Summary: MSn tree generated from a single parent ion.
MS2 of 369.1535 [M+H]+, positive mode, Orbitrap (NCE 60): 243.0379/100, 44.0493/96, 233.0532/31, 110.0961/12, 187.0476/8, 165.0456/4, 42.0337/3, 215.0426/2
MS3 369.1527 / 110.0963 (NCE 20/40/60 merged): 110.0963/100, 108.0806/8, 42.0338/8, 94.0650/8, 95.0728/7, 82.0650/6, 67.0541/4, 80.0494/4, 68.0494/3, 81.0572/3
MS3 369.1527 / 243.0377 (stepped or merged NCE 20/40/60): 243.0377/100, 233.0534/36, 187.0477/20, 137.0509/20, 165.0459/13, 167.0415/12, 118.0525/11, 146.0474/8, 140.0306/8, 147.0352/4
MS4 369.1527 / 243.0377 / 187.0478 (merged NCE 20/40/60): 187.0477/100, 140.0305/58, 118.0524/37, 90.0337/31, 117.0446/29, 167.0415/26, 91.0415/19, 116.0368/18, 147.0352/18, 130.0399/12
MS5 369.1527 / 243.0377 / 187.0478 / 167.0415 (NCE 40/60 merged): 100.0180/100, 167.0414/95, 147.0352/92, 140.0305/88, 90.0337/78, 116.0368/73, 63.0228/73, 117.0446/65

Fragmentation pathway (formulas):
C17H20F3N4O2+, minus C10H8F3N3O2 gives C7H12N+
C17H20F3N4O2+, minus C7H14N2 gives C10H6F3N2O2+, minus C2O2 gives C8H6F3N2+, minus FH gives C8H5F2N2+
Q: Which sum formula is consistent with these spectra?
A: C17H19F3N4O2
Q: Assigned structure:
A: CN1CC=C(CNC(=O)c2ccc3c(c2)[nH]c(=O)n3CC(F)(F)F)CC1
